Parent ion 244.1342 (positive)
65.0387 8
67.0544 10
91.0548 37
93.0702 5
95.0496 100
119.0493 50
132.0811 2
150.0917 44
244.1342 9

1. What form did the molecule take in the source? [M+H]+
2. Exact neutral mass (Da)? 243.1259
3. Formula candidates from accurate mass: C10H20F3NS (+0.3 ppm), C7H19ClFN5O (+2.9 ppm), C6H19FN5O2P (+3.6 ppm), C15H17NO2 (+4.1 ppm), C12H21NO2S (-9.8 ppm); 10 CHNOPSFCl formulas within 10 ppm
4. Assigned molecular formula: C15H17NO2
5. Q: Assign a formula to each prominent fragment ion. 150.0917 C9H12NO+, 119.0493 C8H7O+, 95.0496 C6H7O+, 91.0548 C7H7+, 67.0544 C5H7+
6. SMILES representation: c1ccc(C(C)N(C)C(=O)c2ccc(C)cc2)o1
7. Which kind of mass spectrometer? Bruker timsTOF Pro 2
8. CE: stepped 20/40/60 eV
9. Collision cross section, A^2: 154.6
